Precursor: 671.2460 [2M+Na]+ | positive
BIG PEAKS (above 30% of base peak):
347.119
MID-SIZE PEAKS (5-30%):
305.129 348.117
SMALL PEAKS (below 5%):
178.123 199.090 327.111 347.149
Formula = C16H18F2N2O3
Smiles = COCCN(CC(F)F)C(=O)c1cnc2c(C)cccc2c1O
Instrument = Bruker timsTOF Pro 2
Collision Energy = 60 eV
Ccs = 254.0
